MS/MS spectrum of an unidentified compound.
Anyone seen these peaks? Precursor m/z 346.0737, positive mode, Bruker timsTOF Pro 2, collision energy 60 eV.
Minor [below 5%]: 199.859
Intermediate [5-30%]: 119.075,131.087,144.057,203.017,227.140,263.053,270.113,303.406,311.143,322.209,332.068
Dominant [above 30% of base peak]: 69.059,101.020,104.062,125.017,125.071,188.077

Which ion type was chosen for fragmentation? [M+H]+
Neutral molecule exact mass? 345.0658
What's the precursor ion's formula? C12H16F4NO4S+
Annotate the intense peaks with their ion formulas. 69.059 C4H7N+
Composition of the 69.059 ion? C4H7N+
The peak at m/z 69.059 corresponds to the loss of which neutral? C8H9F4O4S
Composition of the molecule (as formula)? C12H15F4NO4S
Sum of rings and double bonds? 4
List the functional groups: alcohol, sulfonamide, benzene ring, trifluoromethyl, aryl fluoride
Which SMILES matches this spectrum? CCC(O)CCNS(=O)(=O)c1c(F)cccc1OC(F)(F)F
Common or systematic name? 2-fluoro-N-(3-hydroxypentyl)-6-(trifluoromethoxy)benzene-1-sulfonamide
